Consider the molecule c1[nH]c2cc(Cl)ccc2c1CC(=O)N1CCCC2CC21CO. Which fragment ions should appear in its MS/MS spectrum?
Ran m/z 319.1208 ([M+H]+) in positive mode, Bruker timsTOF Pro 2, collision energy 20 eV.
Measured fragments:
110.097 100 C7H12N+
122.097 4 C8H12N+
128.107 35 C7H14NO+
164.027 16 C9H7ClN+
180.022 3
259.100 7 C15H16ClN2+
273.080 4 C15H14ClN2O+
273.116 3 C16H18ClN2+
301.111 25 C17H18ClN2O+
319.121 13 C17H20ClN2O2+
